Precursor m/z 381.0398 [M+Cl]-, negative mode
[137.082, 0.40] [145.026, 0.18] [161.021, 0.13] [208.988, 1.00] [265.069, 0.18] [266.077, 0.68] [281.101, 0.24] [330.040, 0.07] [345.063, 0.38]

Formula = C13H13F3N4O2S
Fragments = 345.063 C13H12F3N4O2S-, 330.040 C12H9F3N4O2S-, 137.082 C6H9N4-
Neutral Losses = ClH (hydrogen chloride) to 345.063
Groups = sulfonamide; benzene ring; pyrimidine; trifluoromethyl
Smiles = CN(C)c1ncc(NS(=O)(=O)c2cccc(C(F)(F)F)c2)cn1
Instrument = Orbitrap ID-X
Collision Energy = NCE 60
